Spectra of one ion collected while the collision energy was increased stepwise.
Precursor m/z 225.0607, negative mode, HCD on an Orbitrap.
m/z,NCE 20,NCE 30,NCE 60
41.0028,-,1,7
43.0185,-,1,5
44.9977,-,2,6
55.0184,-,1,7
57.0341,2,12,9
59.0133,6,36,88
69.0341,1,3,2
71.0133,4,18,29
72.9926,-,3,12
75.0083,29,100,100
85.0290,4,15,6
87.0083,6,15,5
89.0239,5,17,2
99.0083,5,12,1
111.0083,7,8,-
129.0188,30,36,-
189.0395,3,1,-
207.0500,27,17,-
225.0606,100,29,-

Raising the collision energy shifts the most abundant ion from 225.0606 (C7H13O8-) to 75.0083 (C2H3O3-).
What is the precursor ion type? [M-H]-. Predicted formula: C7H14O8. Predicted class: Organic oxygen compounds > Organooxygen compounds > Carbohydrates and carbohydrate conjugates. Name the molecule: Glucoheptonic acid. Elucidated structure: O=C(O)C(O)C(O)C(O)C(O)C(O)CO.
